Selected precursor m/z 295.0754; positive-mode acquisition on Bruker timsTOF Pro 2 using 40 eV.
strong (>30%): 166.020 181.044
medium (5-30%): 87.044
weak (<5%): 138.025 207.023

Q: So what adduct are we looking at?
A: [M+H]+
Q: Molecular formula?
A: C13H14N2O4S
Q: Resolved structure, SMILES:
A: COc1ccc2nc(NC(=O)CCCC(=O)O)sc2c1
